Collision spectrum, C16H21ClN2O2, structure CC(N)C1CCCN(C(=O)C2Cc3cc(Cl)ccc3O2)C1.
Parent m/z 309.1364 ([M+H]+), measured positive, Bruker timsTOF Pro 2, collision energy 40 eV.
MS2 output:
**+++ (>30%)** 153.011,125.016,112.113
**++ (5-30%)** 309.137,95.086,84.081
**+ (<5%)** 292.109,264.115,181.005,110.096,89.039,83.086,83.073,70.065
